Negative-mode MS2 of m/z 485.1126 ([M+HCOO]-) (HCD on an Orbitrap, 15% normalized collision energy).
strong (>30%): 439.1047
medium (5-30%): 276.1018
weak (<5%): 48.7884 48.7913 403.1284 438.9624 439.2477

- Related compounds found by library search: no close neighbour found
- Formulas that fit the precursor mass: C13H24N6O7S2 (-0.9 ppm), C23H21ClN2O5 (+1.1 ppm), C17H25FO10S (-1.9 ppm), C26H20ClF3O (-2.5 ppm), C20H26FN2O2PS2 (-3.0 ppm); 143 CHNOPSFCl formulas within 5 ppm
- What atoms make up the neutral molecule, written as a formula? C23H21ClN2O5
- Which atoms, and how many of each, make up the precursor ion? C24H22ClN2O7-
- Is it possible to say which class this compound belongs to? Alkaloids and derivatives > Harmala alkaloids
- What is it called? RSL3
- Translate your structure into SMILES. COC(=O)c1ccc(C2c3[nH]c4ccccc4c3CC(C(=O)OC)N2C(=O)CCl)cc1
